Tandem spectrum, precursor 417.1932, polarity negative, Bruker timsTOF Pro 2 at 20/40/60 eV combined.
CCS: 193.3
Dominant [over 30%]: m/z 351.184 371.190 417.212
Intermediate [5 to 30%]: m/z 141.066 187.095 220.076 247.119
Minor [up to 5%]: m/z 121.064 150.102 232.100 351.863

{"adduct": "[M+HCOO]-", "candidate_formulas": "C17H29ClF4N2 (-1.5 ppm), C10H23F3N10O2 (-2.0 ppm), C20H25FN4O2 (-3.1 ppm), C14H32N2O7S (+5.3 ppm); 63 CHNOPSFCl formulas within 10 ppm", "formula": "C20H25FN4O2", "fragments": "371.190 C20H24FN4O2-, 247.119 C12H15N4O2-, 150.102 C8H12N3-, 141.066 C6H9N2O2-, 121.064 C8H9O-", "smiles": "CC(C)C(NC(=O)c1ccccc1F)C(=O)N1CCC(c2ccn[nH]2)CC1"}
